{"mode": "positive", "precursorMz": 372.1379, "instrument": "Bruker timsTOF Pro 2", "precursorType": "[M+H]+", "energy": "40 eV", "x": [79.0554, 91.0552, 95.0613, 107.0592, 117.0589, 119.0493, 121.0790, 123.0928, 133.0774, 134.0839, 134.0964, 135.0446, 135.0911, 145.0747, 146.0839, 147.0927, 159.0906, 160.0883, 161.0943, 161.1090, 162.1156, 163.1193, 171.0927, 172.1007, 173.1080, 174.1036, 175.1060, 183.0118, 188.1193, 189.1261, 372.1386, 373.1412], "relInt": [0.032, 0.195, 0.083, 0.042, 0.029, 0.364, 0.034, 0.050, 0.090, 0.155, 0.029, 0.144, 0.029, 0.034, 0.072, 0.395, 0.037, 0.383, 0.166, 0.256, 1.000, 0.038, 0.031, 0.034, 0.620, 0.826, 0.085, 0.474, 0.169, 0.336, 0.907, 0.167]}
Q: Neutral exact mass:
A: 371.1304
Q: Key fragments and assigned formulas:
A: 183.0118 C8H7O3S+; 174.1036 C10H12N3+; 173.1080 C11H13N2+; 162.1156 C10H14N2+; 147.0927 C9H11N2+
Q: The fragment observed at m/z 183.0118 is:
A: C8H7O3S+
Q: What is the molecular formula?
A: C19H21N3O3S
Q: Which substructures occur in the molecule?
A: sulfonamide, benzene ring, pyrrolidine, pyrazole
Q: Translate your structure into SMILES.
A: C1CC2CC(c3ccnn3C)=CC1N2S(=O)(=O)c1cccc2c1OCC2
